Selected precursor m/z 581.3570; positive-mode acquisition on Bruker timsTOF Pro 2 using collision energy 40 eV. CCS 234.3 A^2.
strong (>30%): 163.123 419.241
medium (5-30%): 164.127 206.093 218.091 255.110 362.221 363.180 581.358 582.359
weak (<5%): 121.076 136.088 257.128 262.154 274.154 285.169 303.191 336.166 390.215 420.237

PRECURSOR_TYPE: [2M+H]+. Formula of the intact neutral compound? C15H22N4O2. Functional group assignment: amide, alcohol, secondary amine, imidazole. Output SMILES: CC1(C)CN(C(=O)C2(O)CNC2)C1c1nccn1C1CC1.
